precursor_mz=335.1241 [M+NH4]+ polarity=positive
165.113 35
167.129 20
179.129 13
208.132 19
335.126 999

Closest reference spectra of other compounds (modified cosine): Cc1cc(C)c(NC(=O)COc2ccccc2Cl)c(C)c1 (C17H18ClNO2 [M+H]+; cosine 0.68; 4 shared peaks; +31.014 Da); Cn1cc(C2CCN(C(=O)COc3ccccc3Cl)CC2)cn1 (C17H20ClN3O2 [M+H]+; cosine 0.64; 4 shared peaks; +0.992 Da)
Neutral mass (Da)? 317.0908
Formula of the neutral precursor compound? C17H19NOS2
Index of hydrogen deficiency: 9
Which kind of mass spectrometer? Orbitrap ID-X
CE: 20% (normalized)
